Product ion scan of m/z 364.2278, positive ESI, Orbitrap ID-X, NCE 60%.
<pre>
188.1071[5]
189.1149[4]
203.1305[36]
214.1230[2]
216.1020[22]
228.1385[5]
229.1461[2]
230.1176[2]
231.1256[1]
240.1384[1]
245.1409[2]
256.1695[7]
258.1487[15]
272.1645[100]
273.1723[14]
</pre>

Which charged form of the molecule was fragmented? [M+H]+. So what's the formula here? C24H29NO2. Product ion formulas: 273.1723 C17H23NO2+; 272.1645 C17H22NO2+; 258.1487 C16H20NO2+; 256.1695 C17H22NO+; 228.1385 C15H18NO+; 216.1020 C13H14NO2+; 203.1305 C13H17NO+; 188.1071 C12H14NO+. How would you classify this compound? Benzoquinolines. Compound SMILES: CC1(C)CC(=O)C2=C(C1)NC1=C(C(=O)CC(C)(C)C1)C2Cc1ccccc1.
